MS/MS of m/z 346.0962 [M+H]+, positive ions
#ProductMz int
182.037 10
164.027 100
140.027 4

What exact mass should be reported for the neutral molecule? 345.0880. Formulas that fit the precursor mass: C17H16ClN3O3 (+2.6 ppm), C10H18F2N3O6P (-3.5 ppm), C12H16FN5O4S (-5.2 ppm), C17H19Cl2F2N (+7.7 ppm); 86 CHNOPSFCl formulas within 10 ppm. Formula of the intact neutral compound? C17H16ClN3O3. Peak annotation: 182.037 C9H9ClNO+; 164.027 C9H7ClN+; 140.027 C7H7ClN+. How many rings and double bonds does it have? 11. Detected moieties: amide, lactam, aniline nitrogen, benzene ring, aryl chloride. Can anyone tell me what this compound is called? 5-chloro-2-(ethylamino)-N-(3-oxo-3,4-dihydro-2H-1,4-benzoxazin-7-yl)benzamide. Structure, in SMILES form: CCNc1ccc(Cl)cc1C(=O)Nc1ccc2c(c1)OCC(=O)N2. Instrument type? Bruker timsTOF Pro 2. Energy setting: 40 eV. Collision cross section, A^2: 188.3.
